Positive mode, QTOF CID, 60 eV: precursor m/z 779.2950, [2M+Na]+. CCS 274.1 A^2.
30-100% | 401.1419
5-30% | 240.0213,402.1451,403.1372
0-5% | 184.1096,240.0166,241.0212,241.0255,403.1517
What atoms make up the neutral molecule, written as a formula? C21H22N4OS
Looking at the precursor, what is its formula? C42H44N8NaO2S2+
SMILES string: c1(CNC(=O)N2CCCC2c2cccc(C)c2)nnc(-c2ccccc2)s1
